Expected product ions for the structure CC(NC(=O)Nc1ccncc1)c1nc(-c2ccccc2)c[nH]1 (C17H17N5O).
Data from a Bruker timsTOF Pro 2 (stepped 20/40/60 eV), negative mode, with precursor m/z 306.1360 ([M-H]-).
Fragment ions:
# major, > 30 %
186.104 [C11H12N3-]; 169.079 [C11H9N2-]
# moderate, 5–30 %
93.044
CCS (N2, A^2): 187.7
